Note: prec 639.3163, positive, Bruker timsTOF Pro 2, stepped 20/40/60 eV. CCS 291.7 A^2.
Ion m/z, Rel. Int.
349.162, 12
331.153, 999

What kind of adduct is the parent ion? [2M+Na]+
Neutral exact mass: 308.1637
Based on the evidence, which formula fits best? C18H20N4O
Formula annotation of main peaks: 331.153 C18H20N4NaO+
